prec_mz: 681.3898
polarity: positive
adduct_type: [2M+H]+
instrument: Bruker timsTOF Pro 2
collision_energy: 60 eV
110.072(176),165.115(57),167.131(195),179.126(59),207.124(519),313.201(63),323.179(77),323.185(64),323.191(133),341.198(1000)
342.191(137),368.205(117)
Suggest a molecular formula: C19H24N4O2
Annotate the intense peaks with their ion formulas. 341.198 C19H25N4O2+, 323.185 C19H23N4O+, 313.201 C18H25N4O+, 207.124 C10H15N4O+, 167.131 C8H15N4+, 165.115 C8H13N4+, 110.072 C5H8N3+
Molecular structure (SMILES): Cn1cnnc1C1CCN(C(=O)COc2ccc3c(c2)CCC3)CC1
